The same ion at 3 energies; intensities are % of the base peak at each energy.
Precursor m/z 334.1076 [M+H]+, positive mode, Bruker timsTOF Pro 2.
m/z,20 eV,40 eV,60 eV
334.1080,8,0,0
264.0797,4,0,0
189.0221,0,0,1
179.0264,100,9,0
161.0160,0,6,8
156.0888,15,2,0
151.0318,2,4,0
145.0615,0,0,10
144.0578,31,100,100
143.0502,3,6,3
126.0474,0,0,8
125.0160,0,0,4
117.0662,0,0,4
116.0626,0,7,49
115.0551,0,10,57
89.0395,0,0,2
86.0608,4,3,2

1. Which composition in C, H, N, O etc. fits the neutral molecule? C15H16ClN5O2
2. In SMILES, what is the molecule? O=C(C1CC1c1ccccc1Cl)N1CCOCC1c1nnn[nH]1
